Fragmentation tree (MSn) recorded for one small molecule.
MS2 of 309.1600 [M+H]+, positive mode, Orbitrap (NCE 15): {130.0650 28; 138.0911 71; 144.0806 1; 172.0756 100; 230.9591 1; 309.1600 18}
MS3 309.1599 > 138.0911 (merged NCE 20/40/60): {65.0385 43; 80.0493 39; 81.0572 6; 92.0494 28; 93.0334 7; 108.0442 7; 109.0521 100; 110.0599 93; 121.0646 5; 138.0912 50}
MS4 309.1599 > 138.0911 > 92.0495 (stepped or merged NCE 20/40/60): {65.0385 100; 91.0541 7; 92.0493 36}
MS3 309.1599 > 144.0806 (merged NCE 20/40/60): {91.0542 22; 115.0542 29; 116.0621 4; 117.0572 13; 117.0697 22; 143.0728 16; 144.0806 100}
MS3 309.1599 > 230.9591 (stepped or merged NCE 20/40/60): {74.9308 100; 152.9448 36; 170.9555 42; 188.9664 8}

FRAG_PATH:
C19H21N2O2+ -(C11H9NO)-> C8H12NO+ -(C2H6O)-> C6H6N+
C19H21N2O2+ -(C9H11NO2)-> C10H10N+
formula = C19H20N2O2
name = N-(2-ETHOXYPHENYL)-3-(1H-INDOL-4-YL)PROPANAMIDE
smiles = CCOc1ccccc1NC(=O)CCc1cccc2[nH]ccc12
